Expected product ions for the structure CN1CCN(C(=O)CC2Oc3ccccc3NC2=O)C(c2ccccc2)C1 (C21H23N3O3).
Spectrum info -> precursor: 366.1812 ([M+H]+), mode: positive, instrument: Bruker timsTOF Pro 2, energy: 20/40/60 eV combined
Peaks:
30-100%: 366.182 [C21H24N3O3+] 233.093 [C12H13N2O3+] 177.139 [C11H17N2+] 148.040 [C8H6NO2+] 124.040 [C6H6NO2+] 120.045 [C7H6NO+]
5-30%: 215.082 [C12H11N2O2+] 190.050 [C10H8NO3+] 189.067 [C10H9N2O2+] 172.040 [C10H6NO2+] 144.045 [C9H6NO+] 134.097 [C9H12N+]
0-5%: 171.056 [C10H7N2O+]
Collision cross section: 189.7
